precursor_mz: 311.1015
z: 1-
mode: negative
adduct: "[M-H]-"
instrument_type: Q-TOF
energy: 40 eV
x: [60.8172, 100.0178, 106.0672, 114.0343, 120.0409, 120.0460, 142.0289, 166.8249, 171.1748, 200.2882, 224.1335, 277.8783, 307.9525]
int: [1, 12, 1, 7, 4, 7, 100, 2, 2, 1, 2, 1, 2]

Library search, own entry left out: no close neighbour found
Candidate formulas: C15H15F3N2O2 (+0.7 ppm), C9H17FN4O7 (+2.1 ppm), C13H26ClO2PS (+2.6 ppm), C7H16F4N4O5 (+9.9 ppm); 52 CHNOPSFCl formulas within 10 ppm
Molecular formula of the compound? C15H15F3N2O2
What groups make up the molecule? amide, benzene ring, aryl fluoride
Q: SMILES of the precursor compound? CC(F)(F)C(C)(C)NC(=O)c1cc(-c2ccc(F)cc2)no1
Compound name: N-(3,3-difluoro-2-methylbutan-2-yl)-3-(4-fluorophenyl)-1,2-oxazole-5-carboxamide
